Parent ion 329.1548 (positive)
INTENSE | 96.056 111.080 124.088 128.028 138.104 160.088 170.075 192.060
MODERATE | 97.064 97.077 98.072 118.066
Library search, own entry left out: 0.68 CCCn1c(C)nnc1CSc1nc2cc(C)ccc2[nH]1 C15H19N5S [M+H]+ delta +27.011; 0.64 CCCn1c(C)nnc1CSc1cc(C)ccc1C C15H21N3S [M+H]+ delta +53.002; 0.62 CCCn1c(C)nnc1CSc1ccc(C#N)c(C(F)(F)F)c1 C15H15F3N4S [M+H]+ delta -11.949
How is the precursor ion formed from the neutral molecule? [M+H]+
Mass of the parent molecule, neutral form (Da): 328.1470
What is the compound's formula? C16H20N6S
Name: 3-methyl-5-({[5-(4-methylphenyl)-4H-1,2,4-triazol-3-yl]sulfanyl}methyl)-4-propyl-4H-1,2,4-triazole
Give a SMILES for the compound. CCCn1c(C)nnc1CSc1nnc(-c2ccc(C)cc2)[nH]1
Which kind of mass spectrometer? Bruker timsTOF Pro 2
CE: 40 eV
CCS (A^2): 181.9
